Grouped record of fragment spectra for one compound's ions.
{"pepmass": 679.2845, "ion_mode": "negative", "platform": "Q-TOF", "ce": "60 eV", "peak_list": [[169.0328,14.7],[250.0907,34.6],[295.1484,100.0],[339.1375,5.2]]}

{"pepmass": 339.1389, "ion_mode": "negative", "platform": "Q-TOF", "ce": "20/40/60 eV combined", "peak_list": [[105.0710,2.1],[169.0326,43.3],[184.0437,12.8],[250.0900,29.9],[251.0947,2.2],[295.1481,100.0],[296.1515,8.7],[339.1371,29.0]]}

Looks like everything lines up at 340.1459 from 679.2845 as [2M-H]-, 340.1462 from 339.1389 as [M-H]- neutral.
FORMULA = C16H24N2O4S
FRAGMENTS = from the [M-H]- precursor, 295.1481 C15H23N2O2S-; 250.0900 C13H16NO2S-; 184.0437 C8H10NO2S-; 169.0326 C8H9O2S-
SMILES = Cc1ccc(S(=O)(=O)N2CC(C(=O)O)CC(N(C)C)C2)cc1C
NAME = 5-(dimethylamino)-1-(3,4-dimethylbenzenesulfonyl)piperidine-3-carboxylic acid
